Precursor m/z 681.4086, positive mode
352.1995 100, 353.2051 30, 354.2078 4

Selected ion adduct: [2M+Na]+
Neutral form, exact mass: 329.2103
Which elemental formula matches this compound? C19H27N3O2
Main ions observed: 352.1995 C19H27N3NaO2+
MS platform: Bruker timsTOF Pro 2
Collision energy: 20/40/60 eV combined
CCS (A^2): 251.9
